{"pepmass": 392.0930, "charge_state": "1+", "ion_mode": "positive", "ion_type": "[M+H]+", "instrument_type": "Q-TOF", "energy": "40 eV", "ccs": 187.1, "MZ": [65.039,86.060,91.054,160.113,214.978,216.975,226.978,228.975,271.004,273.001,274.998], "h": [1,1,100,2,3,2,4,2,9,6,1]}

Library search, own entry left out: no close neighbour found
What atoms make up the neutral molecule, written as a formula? C19H19Cl2N3O2
Structure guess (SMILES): CN(Cc1ccccc1)CC(O)Cn1cnc2c(Cl)cc(Cl)cc2c1=O
